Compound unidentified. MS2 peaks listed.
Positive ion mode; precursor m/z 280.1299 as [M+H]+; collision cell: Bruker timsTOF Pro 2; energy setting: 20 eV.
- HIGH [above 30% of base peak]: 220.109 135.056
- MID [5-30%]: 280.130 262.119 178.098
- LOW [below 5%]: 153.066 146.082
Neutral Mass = 279.1219
Precursor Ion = C13H18N3O4+
Fragments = 262.119 C13H16N3O3+; 220.109 C11H14N3O2+; 178.098 C9H12N3O+; 146.082 C6H12NO3+; 135.056 C7H7N2O+
Neutral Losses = H2O (water) to 262.119, C2H4O2 (acetic acid) to 220.109
Formula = C13H17N3O4
Rdbe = 7
Groups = carboxylic acid, amide, morpholine, pyrazole
Smiles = O=C(O)CC1COCCN1C(=O)c1cc(C2CC2)[nH]n1
